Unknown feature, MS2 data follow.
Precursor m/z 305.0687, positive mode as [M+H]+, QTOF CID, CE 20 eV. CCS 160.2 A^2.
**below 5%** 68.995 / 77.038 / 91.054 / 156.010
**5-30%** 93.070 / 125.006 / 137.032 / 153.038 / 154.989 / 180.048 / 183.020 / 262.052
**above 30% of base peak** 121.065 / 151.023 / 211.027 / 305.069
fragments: 211.027 C5H6F3N4S+; 153.038 C3H4F3N4+; 151.023 C3H2F3N4+; 121.065 C8H9O+; 93.070 C7H9+; 77.038 C6H5+; 68.995 CF3+
formula: C11H11F3N4OS
groups: thioether; benzene ring; trifluoromethyl
smiles: FC(F)(F)Cn1nnnc1SCCOc1ccccc1
